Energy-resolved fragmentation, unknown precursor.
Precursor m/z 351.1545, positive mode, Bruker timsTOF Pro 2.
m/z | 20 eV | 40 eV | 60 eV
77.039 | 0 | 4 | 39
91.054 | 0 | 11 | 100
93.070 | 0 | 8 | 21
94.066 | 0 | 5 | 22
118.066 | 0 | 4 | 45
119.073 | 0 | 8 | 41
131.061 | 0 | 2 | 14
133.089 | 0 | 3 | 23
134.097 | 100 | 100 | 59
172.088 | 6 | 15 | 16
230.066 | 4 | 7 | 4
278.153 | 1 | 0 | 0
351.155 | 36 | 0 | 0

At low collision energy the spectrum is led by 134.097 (C9H12N+); at high energy, 91.054 (C7H7+) takes over.
Adduct	[M+H]+
Fragments	134.097 C9H12N+, 118.066 C8H8N+, 93.070 C7H9+, 91.054 C7H7+, 77.039 C6H5+
Formula	C16H17F3N6
Smiles	CN(C)c1cccc(CN(C)c2nc(C(F)(F)F)nc3[nH]cnc23)c1
